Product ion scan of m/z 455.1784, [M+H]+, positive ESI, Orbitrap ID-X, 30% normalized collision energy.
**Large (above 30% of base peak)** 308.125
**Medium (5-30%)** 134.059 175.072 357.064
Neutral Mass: 454.1713
Formula: C20H22N8O5
Fragments: 308.125 C15H14N7O+; 175.072 C7H7N6+; 134.059 C8H8NO+
Class: Carboxylic acids and derivatives / Amino acids, peptides, and analogues
Smiles: CN(Cc1cnc2nc(N)nc(N)c2n1)c1ccc(C(=O)NC(CCC(=O)O)C(=O)O)cc1
Name: methotrexate
